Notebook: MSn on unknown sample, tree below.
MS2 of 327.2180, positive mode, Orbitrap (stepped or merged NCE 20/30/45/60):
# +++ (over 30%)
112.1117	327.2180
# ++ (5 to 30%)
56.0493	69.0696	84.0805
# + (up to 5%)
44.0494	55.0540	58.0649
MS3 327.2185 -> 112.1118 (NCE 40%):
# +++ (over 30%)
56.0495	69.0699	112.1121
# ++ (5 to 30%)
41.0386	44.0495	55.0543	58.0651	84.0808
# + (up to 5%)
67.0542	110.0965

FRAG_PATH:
C19H27N4O+ -(C12H13N3O)-> C7H14N+
ADDUCT	[M+H]+
FORMULA	C19H26N4O
SMILES	Cc1cccc(C)c1NC(=O)c1cnn(CCN2CCCCC2)c1
